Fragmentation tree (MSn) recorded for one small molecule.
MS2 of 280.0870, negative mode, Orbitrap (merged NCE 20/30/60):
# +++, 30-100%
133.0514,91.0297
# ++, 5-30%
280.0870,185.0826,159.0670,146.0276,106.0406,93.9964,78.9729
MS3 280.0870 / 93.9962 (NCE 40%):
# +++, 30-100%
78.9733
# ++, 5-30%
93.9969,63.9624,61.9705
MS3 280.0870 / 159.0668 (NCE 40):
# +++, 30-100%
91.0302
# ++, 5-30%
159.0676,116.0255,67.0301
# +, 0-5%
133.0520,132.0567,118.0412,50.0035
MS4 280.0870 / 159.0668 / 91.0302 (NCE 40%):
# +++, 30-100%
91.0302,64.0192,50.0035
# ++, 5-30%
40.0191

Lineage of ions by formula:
C11H14N5O2S-, minus C10H10N4 gives CH4NO2S-
C11H14N5O2S-, minus C3H7NO2S gives C8H7N4-
Precursor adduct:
[M-H]-
Predicted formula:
C11H15N5O2S
2D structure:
CS(=O)(=O)NC1CC(Nc2ncnc3[nH]ccc23)C1
